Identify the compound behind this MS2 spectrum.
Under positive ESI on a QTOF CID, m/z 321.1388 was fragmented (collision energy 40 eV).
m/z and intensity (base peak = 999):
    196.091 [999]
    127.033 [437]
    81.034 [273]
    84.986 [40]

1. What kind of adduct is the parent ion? [M+H]+
2. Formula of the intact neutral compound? C15H20N4O2S
3. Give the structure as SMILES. CC(C)c1nnc(N2CCCC2C(=O)NCc2ccco2)s1
